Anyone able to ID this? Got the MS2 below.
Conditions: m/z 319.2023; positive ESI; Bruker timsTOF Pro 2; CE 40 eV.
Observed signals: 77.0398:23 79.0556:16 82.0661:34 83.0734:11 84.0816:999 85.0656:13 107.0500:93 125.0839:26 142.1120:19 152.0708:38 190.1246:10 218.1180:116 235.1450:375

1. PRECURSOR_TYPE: [M+H]+
2. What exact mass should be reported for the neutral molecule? 318.1943
3. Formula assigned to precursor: C18H27N2O3+
4. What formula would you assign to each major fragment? 235.1450 C13H19N2O2+, 218.1180 C13H16NO2+, 84.0816 C5H10N+
5. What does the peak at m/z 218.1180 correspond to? C13H16NO2+
6. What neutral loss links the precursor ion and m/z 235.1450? C5H8O
7. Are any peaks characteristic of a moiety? 84.0816 = tetrahydropyridinium (piperidine type), 77.0398 = phenyl
8. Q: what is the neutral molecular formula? C18H26N2O3
9. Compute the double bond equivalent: 7
10. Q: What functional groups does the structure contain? amide; benzene ring; piperidine
11. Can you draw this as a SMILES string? c1ccccc1OCC(=O)NC1CCN(C(=O)CC(C)C)CC1
12. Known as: N-[1-(3-methylbutanoyl)piperidin-4-yl]-2-phenoxyacetamide
